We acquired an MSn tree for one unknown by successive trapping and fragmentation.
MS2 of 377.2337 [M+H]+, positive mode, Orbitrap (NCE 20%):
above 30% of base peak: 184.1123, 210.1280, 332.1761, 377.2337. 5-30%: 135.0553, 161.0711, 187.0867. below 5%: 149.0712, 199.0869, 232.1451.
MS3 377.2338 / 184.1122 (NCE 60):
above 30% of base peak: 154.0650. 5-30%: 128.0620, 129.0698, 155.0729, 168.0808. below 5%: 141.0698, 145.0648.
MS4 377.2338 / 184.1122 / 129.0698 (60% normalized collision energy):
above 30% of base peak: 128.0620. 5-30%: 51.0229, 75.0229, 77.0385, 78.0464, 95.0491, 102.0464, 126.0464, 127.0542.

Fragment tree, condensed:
C23H29N4O+, minus C10H15N3O gives C13H14N+, minus C3H5N gives C10H9+
{"formula": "C23H28N4O", "smiles": "CCc1cccc2c(C3CCN(c4ncccc4C(=O)N(C)C)CC3)c[nH]c12"}
